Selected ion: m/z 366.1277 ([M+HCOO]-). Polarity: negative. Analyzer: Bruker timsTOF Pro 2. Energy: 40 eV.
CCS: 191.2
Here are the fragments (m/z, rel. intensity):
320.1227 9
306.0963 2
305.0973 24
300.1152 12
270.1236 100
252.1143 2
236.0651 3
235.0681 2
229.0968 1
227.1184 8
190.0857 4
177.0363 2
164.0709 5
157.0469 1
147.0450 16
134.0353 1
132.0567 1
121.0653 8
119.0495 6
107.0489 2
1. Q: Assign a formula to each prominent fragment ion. 320.1227 C16H16F2N3O2-, 300.1152 C16H15FN3O2-, 270.1236 C15H16N3O2-, 190.0857 C11H12NO2-, 164.0709 C9H10NO2-, 147.0450 C9H7O2-, 121.0653 C8H9O-, 119.0495 C8H7O-
2. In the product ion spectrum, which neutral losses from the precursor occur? CH2O2 (formic acid from the adduct) to 320.1227
3. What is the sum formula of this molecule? C16H17F2N3O2
4. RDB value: 9
5. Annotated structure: c1cncc(C(C)NC(=O)CCc2cccc(OC(F)F)c2)n1
6. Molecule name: 3-[3-(difluoromethoxy)phenyl]-N-[1-(pyrazin-2-yl)ethyl]propanamide
